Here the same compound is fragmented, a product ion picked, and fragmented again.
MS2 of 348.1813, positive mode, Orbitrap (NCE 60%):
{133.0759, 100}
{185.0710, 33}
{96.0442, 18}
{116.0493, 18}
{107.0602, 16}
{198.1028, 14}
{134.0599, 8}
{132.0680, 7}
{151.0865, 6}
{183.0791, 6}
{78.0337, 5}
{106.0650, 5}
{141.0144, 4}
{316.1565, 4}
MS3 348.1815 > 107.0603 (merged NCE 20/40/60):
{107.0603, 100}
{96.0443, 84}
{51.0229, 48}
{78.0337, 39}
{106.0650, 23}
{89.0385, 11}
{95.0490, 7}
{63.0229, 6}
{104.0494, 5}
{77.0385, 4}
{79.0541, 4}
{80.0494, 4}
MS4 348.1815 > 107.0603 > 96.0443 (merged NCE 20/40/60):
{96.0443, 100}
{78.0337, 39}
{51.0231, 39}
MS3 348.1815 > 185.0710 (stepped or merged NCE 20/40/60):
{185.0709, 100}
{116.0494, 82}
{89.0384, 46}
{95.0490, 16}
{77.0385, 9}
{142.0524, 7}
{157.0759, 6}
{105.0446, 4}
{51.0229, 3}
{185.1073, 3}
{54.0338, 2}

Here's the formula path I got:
C20H22N5O+ -(C14H15N3O)-> C6H7N2+
C20H22N5O+ -(C9H13N3)-> C11H9N2O+
adduct	[M+H]+
formula	C20H21N5O
smiles	CN(C(=O)c1cc(-c2ccccc2)nn1C)C1CN(c2ccccn2)C1
